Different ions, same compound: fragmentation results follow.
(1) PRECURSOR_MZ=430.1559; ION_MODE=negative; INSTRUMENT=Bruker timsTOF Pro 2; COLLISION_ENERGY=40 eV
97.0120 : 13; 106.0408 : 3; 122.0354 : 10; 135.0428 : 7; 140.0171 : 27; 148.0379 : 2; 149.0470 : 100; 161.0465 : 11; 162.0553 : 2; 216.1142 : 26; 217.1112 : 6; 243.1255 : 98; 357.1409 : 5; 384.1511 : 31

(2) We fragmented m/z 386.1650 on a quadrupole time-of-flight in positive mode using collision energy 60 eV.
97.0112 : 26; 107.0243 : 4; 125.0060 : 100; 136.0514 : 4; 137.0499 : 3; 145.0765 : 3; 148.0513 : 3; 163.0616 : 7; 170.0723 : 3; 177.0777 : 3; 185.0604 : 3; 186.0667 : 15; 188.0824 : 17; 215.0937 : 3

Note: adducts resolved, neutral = 385.1577 from 430.1559 as [M+HCOO]-, 385.1577 from 386.1650 as [M+H]+.
Q: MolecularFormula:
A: C19H23N5O2S
Q: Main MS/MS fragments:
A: from the [M+HCOO]- precursor, 384.1511 C19H22N5O2S-; 243.1255 C13H15N4O-; 216.1142 C12H14N3O-; 149.0470 C6H5N4O-; 140.0171 C6H6NOS-
Q: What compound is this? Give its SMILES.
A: Cc1cscc1C(=O)NC(C)C1CCN(c2ncnc3onc(C)c23)CC1
